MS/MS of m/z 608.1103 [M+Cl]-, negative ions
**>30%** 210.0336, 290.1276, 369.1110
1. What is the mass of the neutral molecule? 573.1406
2. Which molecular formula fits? C25H22F3N7O4S
3. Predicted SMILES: CN(c1ccc(NC(=O)Nc2ccc(OC(F)(F)F)cc2)cc1)c1ccnc(Nc2cccc(S(N)(=O)=O)c2)n1
4. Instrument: Orbitrap ID-X
5. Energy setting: NCE 60%
